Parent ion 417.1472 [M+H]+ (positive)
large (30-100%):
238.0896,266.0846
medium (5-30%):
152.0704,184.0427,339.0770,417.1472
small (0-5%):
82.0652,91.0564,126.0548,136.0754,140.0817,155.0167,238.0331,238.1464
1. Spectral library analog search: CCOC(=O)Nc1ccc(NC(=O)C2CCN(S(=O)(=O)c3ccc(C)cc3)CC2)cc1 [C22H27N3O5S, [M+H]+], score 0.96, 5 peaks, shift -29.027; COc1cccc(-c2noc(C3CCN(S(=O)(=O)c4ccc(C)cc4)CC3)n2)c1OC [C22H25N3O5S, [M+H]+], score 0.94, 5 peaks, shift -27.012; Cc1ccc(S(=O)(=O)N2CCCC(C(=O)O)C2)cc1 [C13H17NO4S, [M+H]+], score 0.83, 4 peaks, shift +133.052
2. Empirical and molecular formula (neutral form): C21H24N2O5S
3. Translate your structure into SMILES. C1CC(C(=O)Nc2ccc3c(c2)OCCO3)CCN1S(=O)(=O)c1ccc(C)cc1
4. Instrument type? Orbitrap ID-X
5. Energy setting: NCE 20
